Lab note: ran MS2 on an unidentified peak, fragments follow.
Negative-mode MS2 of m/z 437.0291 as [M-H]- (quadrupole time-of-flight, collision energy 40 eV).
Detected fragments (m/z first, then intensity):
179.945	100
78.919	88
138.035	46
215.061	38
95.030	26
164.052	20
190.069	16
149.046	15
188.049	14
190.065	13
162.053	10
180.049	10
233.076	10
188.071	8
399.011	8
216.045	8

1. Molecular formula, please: C19H17BrF2N2O3
2. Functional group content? amide, alcohol, benzene ring, pyrrolidine, aryl fluoride, aryl bromide
3. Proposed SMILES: O=C(NCc1cc(Br)ccc1F)C1CC(O)CN1C(=O)c1ccc(F)cc1
